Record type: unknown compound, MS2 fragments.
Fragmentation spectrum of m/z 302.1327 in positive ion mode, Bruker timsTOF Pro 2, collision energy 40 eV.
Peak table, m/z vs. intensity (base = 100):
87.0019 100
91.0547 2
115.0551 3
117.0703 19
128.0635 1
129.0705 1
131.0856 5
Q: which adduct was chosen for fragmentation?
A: [M+H]+
Q: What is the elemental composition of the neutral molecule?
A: C16H19N3OS
Q: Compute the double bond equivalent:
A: 9
Q: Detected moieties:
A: amide; benzene ring
Q: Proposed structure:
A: c12ccccc1C(CNC(=O)c1cnns1)CC2C(C)C
